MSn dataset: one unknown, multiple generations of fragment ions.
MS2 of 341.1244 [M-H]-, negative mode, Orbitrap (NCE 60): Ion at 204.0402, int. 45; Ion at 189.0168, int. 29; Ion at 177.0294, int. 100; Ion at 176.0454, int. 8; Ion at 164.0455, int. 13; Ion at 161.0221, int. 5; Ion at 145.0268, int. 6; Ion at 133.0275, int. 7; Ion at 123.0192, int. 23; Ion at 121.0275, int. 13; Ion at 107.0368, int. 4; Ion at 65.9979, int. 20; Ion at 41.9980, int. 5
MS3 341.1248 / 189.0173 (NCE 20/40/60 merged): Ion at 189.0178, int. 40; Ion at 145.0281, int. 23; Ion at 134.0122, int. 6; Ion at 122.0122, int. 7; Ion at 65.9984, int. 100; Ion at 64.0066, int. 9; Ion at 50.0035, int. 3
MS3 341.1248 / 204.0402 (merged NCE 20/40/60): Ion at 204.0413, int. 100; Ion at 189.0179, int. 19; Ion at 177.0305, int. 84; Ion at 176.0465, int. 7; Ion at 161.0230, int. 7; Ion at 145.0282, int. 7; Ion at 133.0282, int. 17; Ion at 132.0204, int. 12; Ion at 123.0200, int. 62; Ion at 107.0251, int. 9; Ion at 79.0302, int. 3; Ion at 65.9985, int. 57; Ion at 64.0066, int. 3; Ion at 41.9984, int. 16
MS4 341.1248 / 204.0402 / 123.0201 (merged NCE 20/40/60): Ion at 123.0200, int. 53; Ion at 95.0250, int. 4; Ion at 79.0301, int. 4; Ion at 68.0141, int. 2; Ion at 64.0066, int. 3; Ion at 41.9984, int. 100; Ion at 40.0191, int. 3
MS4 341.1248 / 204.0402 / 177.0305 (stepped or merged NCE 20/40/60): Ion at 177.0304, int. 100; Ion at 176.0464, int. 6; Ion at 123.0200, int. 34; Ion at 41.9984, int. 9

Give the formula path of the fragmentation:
C17H17N4O4-, minus C9H14NO gives C8H3N3O3-
C17H17N4O4-, minus C8H11NO gives C9H6N3O3-, minus CHN gives C8H5N2O3-
What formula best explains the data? C17H18N4O4. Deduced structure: CCOc1ccc(NC(=O)Cn2c(C)nc3onc(C)c3c2=O)cc1. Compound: 2-{3,6-DIMETHYL-4-OXO-4H,5H-[1,2]OXAZOLO[5,4-D]PYRIMIDIN-5-YL}-N-(4-ETHOXYPHENYL)ACETAMIDE.
